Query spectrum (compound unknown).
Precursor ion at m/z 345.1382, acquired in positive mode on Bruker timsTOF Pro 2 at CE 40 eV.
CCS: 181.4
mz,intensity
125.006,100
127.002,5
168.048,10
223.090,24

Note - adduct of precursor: [M+H]+
Formula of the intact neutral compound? C17H20N4O2S
What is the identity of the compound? 2-[4-(5-methylthiophene-2-carbonyl)piperazin-1-yl]-N-(pyridin-4-yl)acetamide
Structure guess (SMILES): Cc1ccc(C(=O)N2CCN(CC(=O)Nc3ccncc3)CC2)s1
